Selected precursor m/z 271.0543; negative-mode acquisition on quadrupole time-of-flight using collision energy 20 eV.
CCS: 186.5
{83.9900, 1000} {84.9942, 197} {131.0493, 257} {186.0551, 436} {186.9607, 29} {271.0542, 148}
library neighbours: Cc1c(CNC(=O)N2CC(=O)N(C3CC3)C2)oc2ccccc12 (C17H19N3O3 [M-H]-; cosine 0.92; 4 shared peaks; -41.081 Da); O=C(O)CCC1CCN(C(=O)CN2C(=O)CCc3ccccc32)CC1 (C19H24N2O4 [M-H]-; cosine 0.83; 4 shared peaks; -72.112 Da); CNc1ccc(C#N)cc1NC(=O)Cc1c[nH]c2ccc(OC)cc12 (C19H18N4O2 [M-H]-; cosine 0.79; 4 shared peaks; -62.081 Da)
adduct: [M-H]-
formula: C14H12N2O2S
fragments: 186.0551 C11H8NO2-, 131.0493 C9H7O-, 83.9900 C3H2NS-
smiles: Cc1c(CNC(=O)c2cncs2)oc2ccccc12
